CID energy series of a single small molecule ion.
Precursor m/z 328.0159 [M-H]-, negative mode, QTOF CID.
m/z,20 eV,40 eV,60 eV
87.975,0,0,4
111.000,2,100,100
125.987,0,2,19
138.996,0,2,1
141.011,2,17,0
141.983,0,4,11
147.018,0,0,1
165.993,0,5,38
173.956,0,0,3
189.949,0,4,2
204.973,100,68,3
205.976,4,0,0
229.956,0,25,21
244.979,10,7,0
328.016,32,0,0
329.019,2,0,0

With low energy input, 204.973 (C7H6ClO3S-) is the prominent product ion; with high energy input, 111.000 (C6H4Cl-) is.
1. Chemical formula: C12H12ClN3O4S
2. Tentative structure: O(C)c1ccc(S(=O)(=O)Nc2noc(C3CC3)n2)cc1Cl
3. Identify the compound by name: 3-chloro-N-(5-cyclopropyl-1,2,4-oxadiazol-3-yl)-4-methoxybenzene-1-sulfonamide
